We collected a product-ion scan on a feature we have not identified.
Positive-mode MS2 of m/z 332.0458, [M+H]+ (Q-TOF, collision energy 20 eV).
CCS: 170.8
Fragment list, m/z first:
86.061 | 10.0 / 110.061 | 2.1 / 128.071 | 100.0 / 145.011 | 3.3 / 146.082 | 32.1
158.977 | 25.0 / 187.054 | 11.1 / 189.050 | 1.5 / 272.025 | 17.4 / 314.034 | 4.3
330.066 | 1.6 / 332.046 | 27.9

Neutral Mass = 331.0378
Precursor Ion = C14H16Cl2NO4+
Fragments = 272.025 C12H12Cl2NO2+, 158.977 C7H5Cl2+, 146.082 C6H12NO3+, 128.071 C6H10NO2+, 86.061 C4H8NO+
Neutral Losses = C2H4O2 (acetic acid) to 272.025
Formula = C14H15Cl2NO4
Rdbe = 7
Groups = carboxylic acid, amide, benzene ring, morpholine, aryl chloride
Smiles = O=C(O)CC1CN(C(=O)Cc2cc(Cl)ccc2Cl)CCO1
